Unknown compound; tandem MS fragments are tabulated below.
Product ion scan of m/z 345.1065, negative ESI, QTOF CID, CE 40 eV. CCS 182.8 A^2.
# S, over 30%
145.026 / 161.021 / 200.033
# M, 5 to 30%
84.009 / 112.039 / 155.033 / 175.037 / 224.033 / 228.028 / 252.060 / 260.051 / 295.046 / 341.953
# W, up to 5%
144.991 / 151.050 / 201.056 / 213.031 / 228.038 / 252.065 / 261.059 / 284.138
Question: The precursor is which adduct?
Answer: [M-H]-
Question: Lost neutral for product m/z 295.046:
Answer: CH8NO
Question: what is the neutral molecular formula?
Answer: C15H17F3N2O4
Question: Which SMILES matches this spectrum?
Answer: COc1cc(C(F)(F)F)ccc1C(=O)N1CC(O)C(CC(N)=O)C1
